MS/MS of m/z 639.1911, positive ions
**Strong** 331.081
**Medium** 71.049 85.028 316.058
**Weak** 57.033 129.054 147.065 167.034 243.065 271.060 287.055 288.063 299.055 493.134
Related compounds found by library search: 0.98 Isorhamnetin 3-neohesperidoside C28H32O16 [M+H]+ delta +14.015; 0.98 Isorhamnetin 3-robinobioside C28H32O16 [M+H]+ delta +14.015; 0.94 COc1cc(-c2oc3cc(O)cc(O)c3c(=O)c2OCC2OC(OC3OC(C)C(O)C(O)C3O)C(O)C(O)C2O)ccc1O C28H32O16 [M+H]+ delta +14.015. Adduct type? [M+H]+. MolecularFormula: C29H34O16. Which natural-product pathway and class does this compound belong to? Shikimates and Phenylpropanoids > Flavonoids > Flavonols. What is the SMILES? COc1cc(O)c2c(=O)c(OC3OC(COC4OC(C)C(O)C(O)C4O)C(O)C(O)C3O)c(-c3ccc(OC)c(O)c3)oc2c1. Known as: Ombuoside. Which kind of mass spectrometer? Orbitrap ID-X. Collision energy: NCE 15/20/60 merged.
